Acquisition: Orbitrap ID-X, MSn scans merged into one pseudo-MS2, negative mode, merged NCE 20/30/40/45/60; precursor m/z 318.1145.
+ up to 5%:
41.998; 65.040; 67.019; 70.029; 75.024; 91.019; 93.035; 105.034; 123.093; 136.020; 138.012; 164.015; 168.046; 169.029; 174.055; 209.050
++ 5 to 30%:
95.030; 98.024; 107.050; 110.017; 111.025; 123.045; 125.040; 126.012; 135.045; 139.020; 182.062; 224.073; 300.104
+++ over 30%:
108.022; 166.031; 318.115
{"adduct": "[M-H]-", "neutral_losses": "H2O (water) to 300.104", "formula": "C17H18FNO4", "smiles": "c1coc2c1C(O)(CNC(=O)c1ccc(OC)c(F)c1)CCC2"}
